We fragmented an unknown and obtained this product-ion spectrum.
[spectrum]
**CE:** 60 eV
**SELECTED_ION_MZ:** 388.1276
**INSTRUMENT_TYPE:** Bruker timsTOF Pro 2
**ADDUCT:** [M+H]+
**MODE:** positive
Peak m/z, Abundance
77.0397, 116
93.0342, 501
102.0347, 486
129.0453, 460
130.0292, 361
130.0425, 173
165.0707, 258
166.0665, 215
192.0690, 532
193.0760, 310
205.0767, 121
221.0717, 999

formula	C20H16F3N3O2
smiles	O=C(c1nn(-c2ccccc2)c(=O)c2ccccc12)N(CC(F)(F)F)C1CC1
